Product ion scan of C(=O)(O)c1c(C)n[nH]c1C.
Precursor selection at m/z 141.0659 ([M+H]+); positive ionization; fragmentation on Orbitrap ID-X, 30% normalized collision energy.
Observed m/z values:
56.0496:20 86.0037:100 95.0606:16[C5H7N2+] 97.0763:56[C5H9N2+] 141.0664:34[C6H9N2O2+]
